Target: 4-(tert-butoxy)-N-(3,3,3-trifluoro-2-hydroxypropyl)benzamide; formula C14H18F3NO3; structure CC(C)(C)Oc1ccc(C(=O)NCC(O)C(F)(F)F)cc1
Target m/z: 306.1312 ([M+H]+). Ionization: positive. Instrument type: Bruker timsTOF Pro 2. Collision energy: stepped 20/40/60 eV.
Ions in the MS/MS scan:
121.0290 / 1000, 250.0696 / 514 "C10H11F3NO3+", 93.0339 / 156 "C6H5O+", 306.1318 / 24 "C14H19F3NO3+"
